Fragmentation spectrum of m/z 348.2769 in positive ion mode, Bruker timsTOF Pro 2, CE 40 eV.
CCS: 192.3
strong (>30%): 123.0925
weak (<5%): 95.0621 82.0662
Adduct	[M+H]+
Neutral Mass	347.2685
Formula	C19H33N5O
Fragments	123.0925 C7H11N2+
Smiles	CCc1nn(C)cc1CN1CCC(NC(=O)NC2CCCCC2)CC1
